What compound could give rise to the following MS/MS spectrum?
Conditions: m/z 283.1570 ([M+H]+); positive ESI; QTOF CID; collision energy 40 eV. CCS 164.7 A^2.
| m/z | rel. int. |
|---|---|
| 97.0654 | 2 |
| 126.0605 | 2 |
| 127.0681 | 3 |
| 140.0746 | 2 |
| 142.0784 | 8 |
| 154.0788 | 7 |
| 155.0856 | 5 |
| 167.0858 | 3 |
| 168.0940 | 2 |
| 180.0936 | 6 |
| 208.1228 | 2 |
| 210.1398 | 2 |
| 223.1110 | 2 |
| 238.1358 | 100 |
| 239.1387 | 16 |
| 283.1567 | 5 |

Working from [M+H]+: M = 283.1570 - 1.0073 = 282.1497 Da.
Of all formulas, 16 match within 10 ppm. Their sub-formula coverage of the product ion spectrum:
C14H23N2O2P 0.0 ppm, 85%
C13H19FN4O2 +1.8 ppm, 85%
C16H18N4O +5.9 ppm, 85%
C8H22N6O3S +8.2 ppm, 83%
Fragment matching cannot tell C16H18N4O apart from C13H19FN4O2; the correct formula is C13H19FN4O2 (+1.8 ppm, RDBE 6).
MS2 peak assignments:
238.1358 C12H17FN3O+, loss of formamide (or NH3 + CO) (CH3NO)
180.0936 C9H11FN3+, loss of C4H9NO2
154.0788 C7H9FN3+, loss of C6H11NO2
142.0784 C6H9FN3+, loss of C7H11NO2
Portions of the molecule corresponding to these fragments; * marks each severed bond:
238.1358 *C(O)C1CCN(c2ncnc(CC)c2F)CC1
142.0784 *N(*)c1ncnc(CC)c1F
Pretty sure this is 2-[1-(6-ethyl-5-fluoropyrimidin-4-yl)piperidin-4-yl]-2-hydroxyacetamide, C13H19FN4O2, SMILES NC(=O)C(O)C1CCN(c2ncnc(CC)c2F)CC1.
